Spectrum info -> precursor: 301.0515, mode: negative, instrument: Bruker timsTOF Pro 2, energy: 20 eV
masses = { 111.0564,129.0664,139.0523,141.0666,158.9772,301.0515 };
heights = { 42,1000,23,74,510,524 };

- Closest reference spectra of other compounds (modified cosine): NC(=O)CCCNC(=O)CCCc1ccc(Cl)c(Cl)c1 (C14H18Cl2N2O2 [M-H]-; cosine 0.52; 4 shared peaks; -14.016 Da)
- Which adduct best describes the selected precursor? [M-H]-
- Formulas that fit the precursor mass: C13H16Cl2N2O2 (-0.4 ppm), C20H6N4 (-1.6 ppm), C9H17ClFN2O4P (-3.6 ppm), C9H16F2N2O3S2 (+5.7 ppm); 64 CHNOPSFCl formulas within 10 ppm
- Which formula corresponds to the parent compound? C13H16Cl2N2O2
- What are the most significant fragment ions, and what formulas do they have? 158.9772 C7H5Cl2-, 141.0666 C6H9N2O2-, 129.0664 C5H9N2O2-, 111.0564 C5H7N2O-
- Hydrogen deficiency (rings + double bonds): 6
- Substructures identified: amide; alcohol; secondary amine; benzene ring; pyrrolidine; aryl chloride
- What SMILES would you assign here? O=C(NCCc1cccc(Cl)c1Cl)C1CC(O)CN1
